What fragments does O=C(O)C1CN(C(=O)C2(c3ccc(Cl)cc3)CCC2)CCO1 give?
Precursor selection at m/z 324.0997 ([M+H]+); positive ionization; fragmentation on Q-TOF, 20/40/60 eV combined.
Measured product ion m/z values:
strong (>30%): 165.048 137.016
medium (5-30%): 130.078 125.016 129.070 102.047 324.101 115.055 151.031 101.039
weak (<5%): 116.062 128.062
Ion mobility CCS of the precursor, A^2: 169.7
